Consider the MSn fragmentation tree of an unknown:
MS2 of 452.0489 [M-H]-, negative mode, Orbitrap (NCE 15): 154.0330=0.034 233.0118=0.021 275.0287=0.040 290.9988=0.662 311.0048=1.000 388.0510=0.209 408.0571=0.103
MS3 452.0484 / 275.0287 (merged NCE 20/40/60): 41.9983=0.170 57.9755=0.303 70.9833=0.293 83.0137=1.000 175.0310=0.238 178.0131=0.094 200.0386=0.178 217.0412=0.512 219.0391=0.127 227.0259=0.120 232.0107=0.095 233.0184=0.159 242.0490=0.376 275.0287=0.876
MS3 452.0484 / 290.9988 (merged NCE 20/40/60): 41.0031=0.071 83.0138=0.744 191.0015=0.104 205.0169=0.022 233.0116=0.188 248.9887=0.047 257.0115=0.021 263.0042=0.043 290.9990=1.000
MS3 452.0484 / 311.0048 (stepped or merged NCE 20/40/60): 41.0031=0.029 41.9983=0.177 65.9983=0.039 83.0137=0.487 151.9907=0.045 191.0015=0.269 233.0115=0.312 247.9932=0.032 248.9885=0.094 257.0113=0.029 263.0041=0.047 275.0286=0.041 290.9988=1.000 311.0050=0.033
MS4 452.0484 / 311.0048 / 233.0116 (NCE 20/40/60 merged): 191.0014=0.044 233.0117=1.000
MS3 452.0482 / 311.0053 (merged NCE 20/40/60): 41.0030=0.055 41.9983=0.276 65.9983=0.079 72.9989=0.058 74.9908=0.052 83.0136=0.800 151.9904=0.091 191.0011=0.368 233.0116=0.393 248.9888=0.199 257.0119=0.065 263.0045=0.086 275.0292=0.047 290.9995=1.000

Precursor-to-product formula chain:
C19H16ClFN3O5S-, minus C6H11NO2S gives C13H5ClFN2O3-
Molecular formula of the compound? C19H17ClFN3O5S
Chemical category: Organic acids and derivatives > Carboxylic acids and derivatives > Amino acids, peptides, and analogues
Structure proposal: Cc1onc(-c2c(F)cccc2Cl)c1C(=O)NC1C(=O)N2C1SC(C)(C)C2C(=O)O
Identity: Flucloxacillin
